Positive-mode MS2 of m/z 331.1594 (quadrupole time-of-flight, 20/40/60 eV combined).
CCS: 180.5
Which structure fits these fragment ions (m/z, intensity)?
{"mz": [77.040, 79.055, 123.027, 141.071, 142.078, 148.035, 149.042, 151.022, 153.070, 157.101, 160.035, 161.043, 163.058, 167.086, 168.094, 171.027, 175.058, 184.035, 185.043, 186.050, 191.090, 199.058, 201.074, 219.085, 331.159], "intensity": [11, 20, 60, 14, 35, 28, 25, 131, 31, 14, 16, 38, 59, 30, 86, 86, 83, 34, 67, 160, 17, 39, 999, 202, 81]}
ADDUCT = [M+H]+
FORMULA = C17H22N4OS
SMILES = Cc1ccc(SC2CCCC2)c(C(=O)NCc2ncnn2C)c1
NAME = 2-(cyclopentylsulfanyl)-5-methyl-N-[(1-methyl-1H-1,2,4-triazol-5-yl)methyl]benzamide
